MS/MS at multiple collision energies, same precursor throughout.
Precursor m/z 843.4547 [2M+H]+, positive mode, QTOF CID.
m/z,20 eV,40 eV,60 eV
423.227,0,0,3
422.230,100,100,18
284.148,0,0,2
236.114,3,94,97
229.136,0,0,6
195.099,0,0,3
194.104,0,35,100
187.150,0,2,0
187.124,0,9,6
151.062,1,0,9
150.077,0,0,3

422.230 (C22H28N7O2+) rules the low-energy spectrum, and 194.104 (C8H12N5O+) rules the high-energy one.
FORMULA: C22H27N7O2
SMILES: Cc1nn(Cc2ccccc2)c(C)c1C1COCCN1C(=O)c1nc2n(n1)CCCN2
